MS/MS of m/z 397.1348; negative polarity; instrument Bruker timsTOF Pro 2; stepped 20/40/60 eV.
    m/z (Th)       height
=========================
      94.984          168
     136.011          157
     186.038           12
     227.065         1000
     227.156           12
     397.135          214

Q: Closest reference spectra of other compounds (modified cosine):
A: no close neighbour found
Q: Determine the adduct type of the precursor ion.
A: [M-H]-
Q: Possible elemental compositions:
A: C20H28ClO4P (+1.8 ppm), C20H22N4O3S (+2.0 ppm), C16H25ClF6O2 (-6.7 ppm), C10H24F2N4O10 (-10.0 ppm); 146 CHNOPSFCl formulas within 10 ppm
Q: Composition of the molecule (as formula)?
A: C20H22N4O3S
Q: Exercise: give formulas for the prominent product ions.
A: 227.065 C13H11N2S-; 136.011 C6H4N2S-
Q: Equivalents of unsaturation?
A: 12
Q: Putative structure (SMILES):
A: COC(=O)N1CCC(NC(=O)c2cc3c(C)nn(-c4ccccc4C)c3s2)C1
